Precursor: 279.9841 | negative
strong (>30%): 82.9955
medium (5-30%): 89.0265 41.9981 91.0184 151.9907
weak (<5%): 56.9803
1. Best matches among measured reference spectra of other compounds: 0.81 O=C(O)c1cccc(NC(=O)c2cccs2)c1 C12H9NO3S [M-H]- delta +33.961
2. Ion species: [M-H]-
3. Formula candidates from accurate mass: C6H7ClF3NO6 (-0.1 ppm), C12H8ClNO3S (+0.1 ppm), C7H3ClF3N5O2 (-4.8 ppm), C13F5NO (+4.9 ppm); 27 CHNOPSFCl formulas within 5 ppm
4. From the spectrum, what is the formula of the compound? C12H8ClNO3S
5. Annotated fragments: 89.0265 C6H3N-, 82.9955 C4H3S-, 41.9981 CNO-
6. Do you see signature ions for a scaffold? 41.9981 = cyanate
7. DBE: 9
8. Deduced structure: O=C(O)c1ccc(Cl)c(NC(=O)c2cccs2)c1
9. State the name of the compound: 4-chloro-3-(thiophene-2-amido)benzoic acid
10. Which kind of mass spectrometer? Orbitrap ID-X
11. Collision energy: NCE 60%
